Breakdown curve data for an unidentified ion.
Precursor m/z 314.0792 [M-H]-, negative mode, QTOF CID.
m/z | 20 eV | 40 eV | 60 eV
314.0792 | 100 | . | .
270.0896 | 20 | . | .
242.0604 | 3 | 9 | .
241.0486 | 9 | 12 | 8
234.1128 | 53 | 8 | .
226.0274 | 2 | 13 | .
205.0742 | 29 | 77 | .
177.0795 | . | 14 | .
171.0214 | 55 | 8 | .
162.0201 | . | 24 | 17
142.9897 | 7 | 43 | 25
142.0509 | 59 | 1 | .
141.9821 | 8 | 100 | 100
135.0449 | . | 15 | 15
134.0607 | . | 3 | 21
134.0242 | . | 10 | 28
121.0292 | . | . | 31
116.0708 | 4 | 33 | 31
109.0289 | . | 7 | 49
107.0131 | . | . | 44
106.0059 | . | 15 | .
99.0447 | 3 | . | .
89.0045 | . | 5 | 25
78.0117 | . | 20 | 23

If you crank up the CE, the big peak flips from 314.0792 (C14H17ClNO5-) to 141.9821 (C6H3ClO2-).
Fragments	270.0896 C13H17ClNO3-; 234.1128 C13H16NO3-; 226.0274 C10H9ClNO3-; 205.0742 C11H11NO3-; 171.0214 C8H8ClO2-; 162.0201 C8H4NO3-; 142.9897 C6H4ClO2-; 142.0509 C6H8NO3-
Formula	C14H18ClNO5
Smiles	c1(C(=O)NC(C(=O)O)C(C)C)cc(Cl)c(O)c(OCC)c1
